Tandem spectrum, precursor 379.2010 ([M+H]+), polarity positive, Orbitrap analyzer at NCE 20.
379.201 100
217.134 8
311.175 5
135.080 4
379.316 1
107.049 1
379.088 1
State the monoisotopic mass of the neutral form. 378.1943
Which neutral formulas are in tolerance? C23H26N2O3 (-1.6 ppm), C18H26F4N2O2 (+1.8 ppm), C18H35ClN2S2 (+1.9 ppm), C14H28FN6O3P (-1.9 ppm), C16H23FN8O2 (+2.4 ppm); 32 CHNOPSFCl formulas within 5 ppm
Based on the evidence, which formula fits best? C23H26N2O3
Major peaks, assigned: 311.175 C19H23N2O2+, 217.134 C13H17N2O+, 135.080 C9H11O+
Inferred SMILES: CCOc1ccc(CC(=O)Nc2ccc3c(c2)CCCN3C(=O)C2CC2)cc1
